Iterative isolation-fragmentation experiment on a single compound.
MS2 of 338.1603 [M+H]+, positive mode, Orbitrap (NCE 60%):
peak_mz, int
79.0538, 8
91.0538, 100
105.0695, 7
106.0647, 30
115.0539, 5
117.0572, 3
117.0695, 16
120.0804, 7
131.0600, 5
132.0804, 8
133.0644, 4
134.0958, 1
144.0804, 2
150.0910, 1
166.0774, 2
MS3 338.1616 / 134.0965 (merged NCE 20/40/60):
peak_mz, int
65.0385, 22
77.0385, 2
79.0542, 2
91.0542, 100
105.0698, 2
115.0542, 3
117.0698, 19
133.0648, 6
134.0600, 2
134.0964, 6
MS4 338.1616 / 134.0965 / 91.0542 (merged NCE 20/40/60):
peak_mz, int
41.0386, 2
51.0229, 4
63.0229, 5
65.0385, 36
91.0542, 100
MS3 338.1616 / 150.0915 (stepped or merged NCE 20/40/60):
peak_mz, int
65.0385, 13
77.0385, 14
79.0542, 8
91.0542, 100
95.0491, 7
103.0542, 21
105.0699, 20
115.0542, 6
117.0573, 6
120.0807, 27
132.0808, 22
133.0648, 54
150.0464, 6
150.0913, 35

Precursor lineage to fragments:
C18H20N5O2+, minus C9H8N4O2 gives C9H12N+, minus C2H5N gives C7H7+
C18H20N5O2+, minus C9H8N4O gives C9H12NO+
Q: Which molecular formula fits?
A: C18H19N5O2
Q: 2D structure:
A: O=C(NC(CO)Cc1ccccc1)C(c1ccccc1)n1cnnn1
